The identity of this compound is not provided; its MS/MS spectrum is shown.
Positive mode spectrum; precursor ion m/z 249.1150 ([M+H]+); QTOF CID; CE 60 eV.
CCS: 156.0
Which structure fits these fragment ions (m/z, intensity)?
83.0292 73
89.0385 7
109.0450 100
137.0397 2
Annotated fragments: 109.0450 C7H6F+, 89.0385 C7H5+. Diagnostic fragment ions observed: 109.0450 = fluorobenzyl. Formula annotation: C12H13FN4O. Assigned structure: Cc1ccc(F)cc1C(=O)Nc1nnc(C)n1C.
